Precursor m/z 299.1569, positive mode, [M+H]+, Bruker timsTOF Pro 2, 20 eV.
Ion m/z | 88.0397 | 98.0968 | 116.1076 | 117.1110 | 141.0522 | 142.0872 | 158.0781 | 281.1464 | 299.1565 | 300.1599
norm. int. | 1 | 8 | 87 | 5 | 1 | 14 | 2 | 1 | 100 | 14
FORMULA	C15H20F2N2O2
SMILES	C(=O)(NCCc1cc(F)ccc1F)N1CCCC(CO)C1
NAME	N-[2-(2,5-difluorophenyl)ethyl]-3-(hydroxymethyl)piperidine-1-carboxamide
